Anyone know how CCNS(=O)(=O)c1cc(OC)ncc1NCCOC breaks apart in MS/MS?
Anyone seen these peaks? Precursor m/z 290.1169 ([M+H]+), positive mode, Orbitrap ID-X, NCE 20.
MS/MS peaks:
n	M/Z	abundance
1	76.0757	27
2	136.0632	20
3	137.0710	8
4	151.0867	100
5	152.0945	25
6	167.0817	7
7	215.0488	8
8	290.1173	53
